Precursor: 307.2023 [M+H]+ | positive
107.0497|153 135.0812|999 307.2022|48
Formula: C17H26N2O3
Diagnostic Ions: 107.0497 = hydroxybenzyl
Smiles: CCOc1ccc(CN2CCN(C(CC)C(=O)O)CC2)cc1
Instrument: Bruker timsTOF Pro 2
Collision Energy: 20 eV
Ccs: 179.3
